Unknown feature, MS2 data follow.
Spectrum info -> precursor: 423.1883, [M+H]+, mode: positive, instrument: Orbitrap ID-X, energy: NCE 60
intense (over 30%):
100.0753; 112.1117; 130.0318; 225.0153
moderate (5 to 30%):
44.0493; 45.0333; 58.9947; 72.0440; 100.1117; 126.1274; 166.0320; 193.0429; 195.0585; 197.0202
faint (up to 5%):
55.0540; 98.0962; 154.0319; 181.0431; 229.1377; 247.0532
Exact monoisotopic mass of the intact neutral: 422.1810
The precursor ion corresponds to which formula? C20H31N4O2S2+
For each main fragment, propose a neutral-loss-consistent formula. 225.0153 C9H9N2OS2+; 130.0318 C5H8NOS+; 112.1117 C7H14N+; 100.1117 C6H14N+; 100.0753 C5H10NO+
Formula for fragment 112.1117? C7H14N+
If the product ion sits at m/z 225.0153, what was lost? C11H22N2O
Neutral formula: C20H30N4O2S2
Hydrogen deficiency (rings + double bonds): 8
Moieties: amide, tertiary amine, thioether, piperidine, thiophene, pyrimidine
Tentative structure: c1(C)sc2nc(CSC(C)C(=O)NCCN3CCCC(C)C3)[nH]c(=O)c2c1C
